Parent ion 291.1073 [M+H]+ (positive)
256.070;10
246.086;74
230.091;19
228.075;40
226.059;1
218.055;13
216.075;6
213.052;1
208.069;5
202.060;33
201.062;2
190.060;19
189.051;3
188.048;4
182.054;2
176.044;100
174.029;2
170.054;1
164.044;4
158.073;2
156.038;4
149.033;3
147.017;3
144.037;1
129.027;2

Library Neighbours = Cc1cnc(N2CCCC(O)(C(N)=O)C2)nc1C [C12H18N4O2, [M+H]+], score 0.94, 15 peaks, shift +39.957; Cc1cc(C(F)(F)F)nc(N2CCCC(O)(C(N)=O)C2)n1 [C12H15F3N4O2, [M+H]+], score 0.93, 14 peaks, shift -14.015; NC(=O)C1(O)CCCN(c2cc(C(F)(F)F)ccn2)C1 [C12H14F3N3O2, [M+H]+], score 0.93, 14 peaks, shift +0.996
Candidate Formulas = C12H17F2N2O2P (+1.6 ppm), C11H13F3N4O2 (+3.3 ppm), C8H20ClFN4O2S (+7.1 ppm), C10H15FN4O5 (-9.0 ppm); 35 CHNOPSFCl formulas within 10 ppm
Formula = C11H13F3N4O2
Precursor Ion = C11H14F3N4O2+
Fragments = 256.070 C11H9F3N3O+; 246.086 C10H11F3N3O+; 230.091 C10H11F3N3+; 228.075 C10H9F3N3+; 218.055 C8H7F3N3O+; 202.060 C8H7F3N3+; 190.060 C9H8N3O2+; 176.044 C6H5F3N3+
Groups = amide; alcohol; piperidine; pyrimidine; trifluoromethyl
Smiles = NC(=O)C1(O)CCCN(c2nccc(C(F)(F)F)n2)C1
Instrument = Bruker timsTOF Pro 2
Collision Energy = 40 eV
Ccs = 157.2
